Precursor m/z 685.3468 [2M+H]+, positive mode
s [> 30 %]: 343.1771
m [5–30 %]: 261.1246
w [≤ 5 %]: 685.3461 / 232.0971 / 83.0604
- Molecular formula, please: C18H22N4O3
- Peak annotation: 343.1771 C18H23N4O3+; 261.1246 C14H17N2O3+; 83.0604 C4H7N2+
- Substructure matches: carboxylic acid; urea; benzene ring; piperidine; pyrazole
- Identify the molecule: 2-(1-{[(3-methyl-1H-pyrazol-4-yl)methyl]carbamoyl}piperidin-4-yl)benzoic acid
- Output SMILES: O=C(O)c1ccccc1C1CCN(C(=O)NCc2c[nH]nc2C)CC1
- Instrument: Bruker timsTOF Pro 2
- Collision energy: 20 eV
- Collision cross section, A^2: 247.5
